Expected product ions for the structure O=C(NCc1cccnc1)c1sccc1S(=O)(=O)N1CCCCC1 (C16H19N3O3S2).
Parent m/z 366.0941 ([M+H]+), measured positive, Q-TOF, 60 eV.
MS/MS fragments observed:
m/z          I(rel)
92.051       1.000
174.952      0.627
107.061      0.451
84.082       0.179
110.991      0.135
201.963      0.124
82.066       0.121
171.953      0.095
83.074       0.089
126.986      0.085
125.978      0.082
109.983      0.078
82.995       0.070
174.038      0.067
68.051       0.060
80.050       0.052
98.062       0.048
102.968      0.042
86.991       0.042
123.987      0.037
CCS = 184.4
